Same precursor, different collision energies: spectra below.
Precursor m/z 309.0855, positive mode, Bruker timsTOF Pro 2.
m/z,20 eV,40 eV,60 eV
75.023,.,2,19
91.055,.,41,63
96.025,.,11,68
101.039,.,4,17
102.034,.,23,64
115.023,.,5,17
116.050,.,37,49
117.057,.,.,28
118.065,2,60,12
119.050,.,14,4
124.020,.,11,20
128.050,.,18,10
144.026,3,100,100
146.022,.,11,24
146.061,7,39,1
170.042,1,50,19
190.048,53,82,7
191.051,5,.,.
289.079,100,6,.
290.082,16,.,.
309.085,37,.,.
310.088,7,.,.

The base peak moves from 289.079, C15H11F2N2O2+, at the lowest energy to 144.026, C6H4F2NO+, at the highest.
{"adduct": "[M+H]+", "fragments": "289.079 C15H11F2N2O2+, 190.048 C8H7F3NO+, 170.042 C8H6F2NO+, 146.061 C9H8NO+, 146.022 C6H3F3N+, 144.026 C6H4F2NO+, 128.050 C9H6N+, 124.020 C6H3FNO+", "formula": "C15H11F3N2O2", "name": "3-{2-[2-oxo-3-(trifluoromethyl)-1,2-dihydropyridin-1-yl]ethoxy}benzonitrile", "smiles": "N#Cc1cccc(OCCn2cccc(C(F)(F)F)c2=O)c1"}
